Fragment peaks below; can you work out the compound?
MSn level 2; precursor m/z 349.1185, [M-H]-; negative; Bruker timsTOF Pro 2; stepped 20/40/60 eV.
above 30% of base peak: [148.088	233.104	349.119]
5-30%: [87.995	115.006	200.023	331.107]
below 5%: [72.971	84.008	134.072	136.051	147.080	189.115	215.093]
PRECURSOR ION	C15H18ClN6O2-
FORMULA	C15H19ClN6O2
RDBE	9
GROUPS	amide, pyrazole, aryl chloride
SMILES	Cn1ncc(Cl)c1C(=O)NCC1CCC(c2nc(C3CC3)n[nH]2)O1
